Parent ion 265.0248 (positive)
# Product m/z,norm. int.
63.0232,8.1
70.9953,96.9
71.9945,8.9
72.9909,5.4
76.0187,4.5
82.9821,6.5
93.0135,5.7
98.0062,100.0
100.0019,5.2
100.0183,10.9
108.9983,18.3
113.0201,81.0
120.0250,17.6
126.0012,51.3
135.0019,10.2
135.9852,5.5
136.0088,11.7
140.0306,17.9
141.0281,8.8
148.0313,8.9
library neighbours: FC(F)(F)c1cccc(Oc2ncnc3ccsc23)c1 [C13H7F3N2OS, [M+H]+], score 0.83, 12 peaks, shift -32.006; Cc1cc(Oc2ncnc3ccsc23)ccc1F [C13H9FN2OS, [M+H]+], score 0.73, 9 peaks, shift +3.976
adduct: [M+H]+
neutral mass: 264.0169
candidate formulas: C12H6F2N2OS (+2.4 ppm), C11H8ClF3O2 (+3.9 ppm), C9H5ClN6O2 (+4.8 ppm), C9H13ClN2OS2 (+6.6 ppm), C8H6F2N2O6 (-7.1 ppm); 44 CHNOPSFCl formulas within 10 ppm
formula: C12H6F2N2OS
groups: benzene ring, thiophene, pyrimidine, aryl fluoride
smiles: Fc1ccc(F)c(Oc2ncnc3ccsc23)c1
instrument: Bruker timsTOF Pro 2
collision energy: 60 eV
ccs: 154.1
